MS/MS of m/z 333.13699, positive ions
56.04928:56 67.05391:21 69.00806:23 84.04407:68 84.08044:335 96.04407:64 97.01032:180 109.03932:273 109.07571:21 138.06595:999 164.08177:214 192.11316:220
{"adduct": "[M+H]+", "neutral_mass": "332.1307", "formula": "C16H20N4O2S", "diagnostic_ions": "84.08044 = tetrahydropyridinium (piperidine type)", "groups": "amide, piperidine, thiophene, pyrimidine", "smiles": "Cc1cc(=O)nc(N2CCC(NC(=O)Cc3cccs3)CC2)[nH]1", "name": "N-(1-(4-methyl-6-oxo-1,6-dihydropyrimidin-2-yl)piperidin-4-yl)-2-(thiophen-2-yl)acetamide", "instrument": "Orbitrap ID-X", "collision_energy": "60% (normalized)"}
